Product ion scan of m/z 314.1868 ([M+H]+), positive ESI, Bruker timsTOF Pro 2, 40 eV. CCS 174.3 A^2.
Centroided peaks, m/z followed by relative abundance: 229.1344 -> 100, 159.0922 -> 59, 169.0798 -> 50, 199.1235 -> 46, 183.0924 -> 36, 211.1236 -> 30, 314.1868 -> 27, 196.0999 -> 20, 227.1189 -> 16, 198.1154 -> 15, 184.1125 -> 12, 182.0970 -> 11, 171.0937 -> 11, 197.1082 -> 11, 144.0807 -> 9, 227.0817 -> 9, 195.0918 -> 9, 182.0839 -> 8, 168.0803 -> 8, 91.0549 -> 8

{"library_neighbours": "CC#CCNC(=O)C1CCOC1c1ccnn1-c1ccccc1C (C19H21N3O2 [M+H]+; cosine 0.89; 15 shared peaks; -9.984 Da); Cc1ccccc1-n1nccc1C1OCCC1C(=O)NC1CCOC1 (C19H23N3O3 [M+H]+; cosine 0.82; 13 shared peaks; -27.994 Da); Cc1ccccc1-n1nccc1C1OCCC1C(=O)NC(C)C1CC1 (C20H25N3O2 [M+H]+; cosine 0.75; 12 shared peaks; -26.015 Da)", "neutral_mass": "313.1790", "candidate_formulas": "C13H26F3N3S (-1.4 ppm), C18H23N3O2 (+1.6 ppm), C11H28FN5S2 (+8.0 ppm), C11H28N3O5P (+9.2 ppm), C13H21F2N7 (-10.0 ppm); 26 CHNOPSFCl formulas within 10 ppm", "formula": "C18H23N3O2", "fragments": "229.1344 C14H17N2O+, 227.1189 C14H15N2O+, 211.1236 C14H15N2+, 199.1235 C13H15N2+, 198.1154 C13H14N2+, 196.0999 C13H12N2+, 183.0924 C12H11N2+, 159.0922 C10H11N2+", "groups": "amide; benzene ring; pyrazole", "smiles": "Cc1ccccc1-n1nccc1C1OCCC1C(=O)NC(C)C", "name": "(2S,3S)-2-[1-(2-methylphenyl)-1H-pyrazol-5-yl]-N-(propan-2-yl)oxolane-3-carboxamide"}
